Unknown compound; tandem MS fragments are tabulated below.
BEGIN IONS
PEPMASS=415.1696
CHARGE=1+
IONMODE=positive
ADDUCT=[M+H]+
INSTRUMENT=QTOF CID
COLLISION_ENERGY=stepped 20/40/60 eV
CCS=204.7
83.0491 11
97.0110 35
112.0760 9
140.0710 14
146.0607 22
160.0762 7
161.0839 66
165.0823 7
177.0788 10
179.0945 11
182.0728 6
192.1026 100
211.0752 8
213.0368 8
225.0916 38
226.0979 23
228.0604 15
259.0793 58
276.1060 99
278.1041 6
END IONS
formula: C22H26N2O4S
smiles: COc1cc2c(cc1OC)C(c1cccs1)N(C(=O)CNC(=O)C1CCC1)CC2
name: N-{2-[6,7-dimethoxy-1-(thiophen-2-yl)-1,2,3,4-tetrahydroisoquinolin-2-yl]-2-oxoethyl}cyclobutanecarboxamide
